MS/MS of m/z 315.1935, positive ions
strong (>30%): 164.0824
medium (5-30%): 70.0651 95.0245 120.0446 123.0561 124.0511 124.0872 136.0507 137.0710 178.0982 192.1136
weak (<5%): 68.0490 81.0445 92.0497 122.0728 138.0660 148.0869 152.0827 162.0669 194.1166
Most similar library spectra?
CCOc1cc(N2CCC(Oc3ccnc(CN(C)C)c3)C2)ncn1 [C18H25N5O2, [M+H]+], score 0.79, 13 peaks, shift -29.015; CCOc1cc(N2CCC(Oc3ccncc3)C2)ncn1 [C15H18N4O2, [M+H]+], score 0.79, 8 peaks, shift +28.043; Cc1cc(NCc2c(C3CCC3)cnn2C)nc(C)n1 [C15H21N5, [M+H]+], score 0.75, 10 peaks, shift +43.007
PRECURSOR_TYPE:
[M+H]+
Formula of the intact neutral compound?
C16H22N6O
What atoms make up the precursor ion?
C16H23N6O+
Which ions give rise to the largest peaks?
192.1136 C10H14N3O+; 164.0824 C8H10N3O+; 137.0710 C7H9N2O+; 136.0507 C6H6N3O+; 124.0511 C5H6N3O+; 123.0561 C6H7N2O+; 95.0245 C4H3N2O+; 70.0651 C4H8N+
In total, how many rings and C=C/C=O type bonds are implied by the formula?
9
Report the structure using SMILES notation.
CCOc1cc(N2CCC(N(C)Cc3ncccn3)C2)ncn1
Instrument:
Bruker timsTOF Pro 2
Collision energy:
40 eV
Collision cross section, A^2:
174.5
